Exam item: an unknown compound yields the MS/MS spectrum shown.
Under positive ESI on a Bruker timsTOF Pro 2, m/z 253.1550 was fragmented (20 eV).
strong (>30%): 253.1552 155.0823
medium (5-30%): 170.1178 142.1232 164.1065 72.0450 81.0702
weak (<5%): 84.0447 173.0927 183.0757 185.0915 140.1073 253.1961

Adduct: [M+H]+
Formula: C13H20N2O3
Smiles: CC1(C2CC2)COCCN1C(=O)C1CCC(=O)N1
